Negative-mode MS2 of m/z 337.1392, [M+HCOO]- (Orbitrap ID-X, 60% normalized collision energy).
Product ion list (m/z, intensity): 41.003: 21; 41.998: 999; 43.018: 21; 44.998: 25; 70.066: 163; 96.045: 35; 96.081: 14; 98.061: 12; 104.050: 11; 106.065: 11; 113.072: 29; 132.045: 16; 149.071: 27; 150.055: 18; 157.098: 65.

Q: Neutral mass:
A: 292.1423
Q: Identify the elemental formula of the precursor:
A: C16H21N2O6-
Q: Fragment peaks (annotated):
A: 157.098 C7H13N2O2-, 96.045 C5H6NO-, 70.066 C4H8N-, 41.998 CNO-
Q: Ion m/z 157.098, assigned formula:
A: C7H13N2O2-
Q: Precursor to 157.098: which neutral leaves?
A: C9H8O4
Q: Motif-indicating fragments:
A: 41.998 = cyanate
Q: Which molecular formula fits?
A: C15H20N2O4
Q: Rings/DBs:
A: 7
Q: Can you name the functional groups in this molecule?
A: carboxylic acid; urea; benzene ring
Q: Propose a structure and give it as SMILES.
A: CC1CC(NC(=O)NCc2cccc(C(=O)O)c2)C(C)O1
